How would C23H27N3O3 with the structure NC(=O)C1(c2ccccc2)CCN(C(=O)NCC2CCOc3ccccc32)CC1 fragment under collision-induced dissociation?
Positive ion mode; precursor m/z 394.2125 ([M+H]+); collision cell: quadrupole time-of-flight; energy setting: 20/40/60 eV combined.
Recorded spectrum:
Peak m/z | rel_int
91.0548 | 84
117.0707 | 114
128.0625 | 193
129.0700 | 149
131.0862 | 164
143.0861 | 289
147.0813 | 83
157.0655 | 92
160.1130 | 446
186.0925 | 238
188.1081 | 456
203.1189 | 980
205.1342 | 133
231.1142 | 287
349.1916 | 1000
394.2132 | 651
